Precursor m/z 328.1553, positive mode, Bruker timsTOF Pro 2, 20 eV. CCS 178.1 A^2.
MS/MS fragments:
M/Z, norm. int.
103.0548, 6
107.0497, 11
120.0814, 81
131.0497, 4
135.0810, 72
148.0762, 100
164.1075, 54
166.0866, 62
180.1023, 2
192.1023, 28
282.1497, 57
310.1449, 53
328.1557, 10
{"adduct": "[M+H]+", "formula": "C19H21NO4", "name": "3-[2-(4-ethoxyphenyl)acetamido]-2-phenylpropanoic acid", "smiles": "C(CNC(=O)Cc1ccc(OCC)cc1)(C(=O)O)c1ccccc1"}
